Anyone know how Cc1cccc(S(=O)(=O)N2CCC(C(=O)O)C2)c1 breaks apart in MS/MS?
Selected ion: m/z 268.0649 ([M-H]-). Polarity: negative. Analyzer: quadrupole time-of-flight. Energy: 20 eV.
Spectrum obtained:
155.017 6
170.028 8
224.075 100
268.065 12
Collision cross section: 218.8
